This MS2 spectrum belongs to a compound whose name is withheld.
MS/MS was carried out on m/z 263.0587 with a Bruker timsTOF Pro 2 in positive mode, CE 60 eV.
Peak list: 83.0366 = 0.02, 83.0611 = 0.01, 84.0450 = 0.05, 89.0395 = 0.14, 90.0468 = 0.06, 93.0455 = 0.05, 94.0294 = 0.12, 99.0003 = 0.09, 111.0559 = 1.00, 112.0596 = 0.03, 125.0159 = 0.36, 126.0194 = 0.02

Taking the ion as [M+H]+, the neutral mass is 263.0587 - 1.0073 = 262.0514 Da.
Got 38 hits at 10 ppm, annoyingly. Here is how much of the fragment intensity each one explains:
C8H8F2N4O4 +0.2 ppm, 98%
C13H11ClN2O2 +2.0 ppm, 98%
C8H11FN4O3S -8.3 ppm, 100%
While C13H11ClN2O2 and C8H11FN4O3S explain an equal share of the peaks, the assignment goes to C13H11ClN2O2 (+2.0 ppm, RDBE 9).
Fragment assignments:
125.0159 C7H6Cl+, loss of C6H6N2O2; chlorobenzyl
111.0559 C5H7N2O+, loss of C8H5ClO
94.0294 C5H4NO+, loss of C8H8ClNO
93.0455 C5H5N2+, loss of C8H7ClO2
89.0395 C7H5+, loss of C6H7ClN2O2
Candidate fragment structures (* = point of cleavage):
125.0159 *Cc1cccc(Cl)c1
111.0559 *Nc1c[nH]ccc1=O
94.0294 *c1c[nH]ccc1=O
89.0395 *Cc1cccc(*)c1
The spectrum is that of 2-(3-chlorophenyl)-N-(4-hydroxypyridin-3-yl)acetamide, C13H11ClN2O2, SMILES c1ccc(CC(=O)Nc2c[nH]ccc2=O)cc1Cl.
